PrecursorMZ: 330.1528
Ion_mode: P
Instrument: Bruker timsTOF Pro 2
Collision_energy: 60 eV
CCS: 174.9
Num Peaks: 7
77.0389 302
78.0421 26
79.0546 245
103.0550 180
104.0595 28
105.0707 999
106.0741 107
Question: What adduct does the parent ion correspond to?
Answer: [M+H]+
Question: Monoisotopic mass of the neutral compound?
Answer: 329.1449
Question: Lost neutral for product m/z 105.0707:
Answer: C11H15NO2S
Question: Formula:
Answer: C19H23NO2S
Question: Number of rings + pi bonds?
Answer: 9
Question: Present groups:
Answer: amide, benzene ring
Question: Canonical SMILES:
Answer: Cc1ccc(CS(=O)CC(=O)NCCc2ccccc2C)cc1
